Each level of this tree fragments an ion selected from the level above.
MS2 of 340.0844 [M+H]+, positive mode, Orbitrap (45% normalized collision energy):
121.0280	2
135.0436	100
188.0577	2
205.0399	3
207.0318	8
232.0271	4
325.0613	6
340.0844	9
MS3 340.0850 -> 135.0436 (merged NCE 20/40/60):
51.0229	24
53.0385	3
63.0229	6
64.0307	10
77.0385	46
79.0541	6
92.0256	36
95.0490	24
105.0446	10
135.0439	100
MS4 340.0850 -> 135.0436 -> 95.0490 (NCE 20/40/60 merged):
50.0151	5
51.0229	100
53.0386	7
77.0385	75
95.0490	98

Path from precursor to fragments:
C18H15ClN3O2+ -(C10H8ClN3)-> C8H7O2+ -(C2O)-> C6H7O+
Molecular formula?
C18H14ClN3O2
What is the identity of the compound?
N-[2-(4-chlorophenyl)pyrimidin-5-yl]-2-methoxybenzamide
Compound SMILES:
COc1ccccc1C(=O)Nc1cnc(-c2ccc(Cl)cc2)nc1
